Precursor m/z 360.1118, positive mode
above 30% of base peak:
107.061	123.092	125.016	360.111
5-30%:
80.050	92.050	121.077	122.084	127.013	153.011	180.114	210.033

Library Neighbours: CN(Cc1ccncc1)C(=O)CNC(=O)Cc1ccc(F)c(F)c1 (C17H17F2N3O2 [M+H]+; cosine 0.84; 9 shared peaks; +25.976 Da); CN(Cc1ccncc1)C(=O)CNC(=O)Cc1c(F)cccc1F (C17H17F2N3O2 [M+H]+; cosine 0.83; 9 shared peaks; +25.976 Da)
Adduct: [M+H]+
Formula: C18H18ClN3O3
Precursor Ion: C18H19ClN3O3+
Diagnostic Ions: 125.016 = chlorobenzyl
Smiles: CN(Cc1ccncc1)C(=O)CNC(=O)C1Cc2cc(Cl)ccc2O1
Instrument: Bruker timsTOF Pro 2
Collision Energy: 20/40/60 eV combined
Ccs: 170.2
